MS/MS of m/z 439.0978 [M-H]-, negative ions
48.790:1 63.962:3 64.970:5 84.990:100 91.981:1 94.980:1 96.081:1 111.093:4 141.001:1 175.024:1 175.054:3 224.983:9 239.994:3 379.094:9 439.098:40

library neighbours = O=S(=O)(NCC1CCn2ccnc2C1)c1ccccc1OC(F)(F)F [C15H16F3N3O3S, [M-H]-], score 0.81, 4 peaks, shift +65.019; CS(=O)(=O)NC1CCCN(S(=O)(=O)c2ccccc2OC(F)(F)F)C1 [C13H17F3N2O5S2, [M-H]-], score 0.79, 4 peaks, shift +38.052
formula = C17H23F3N2O4S2
fragments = 379.094 C15H18F3N2O4S-; 84.990 CF3O-; 64.970 HO2S-
smiles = O=S(=O)(NCC1(N2CCSCC2)CCOCC1)c1ccccc1OC(F)(F)F
instrument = Orbitrap ID-X, MSn scans merged into one pseudo-MS2
collision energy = stepped or merged NCE 20/40/45/60
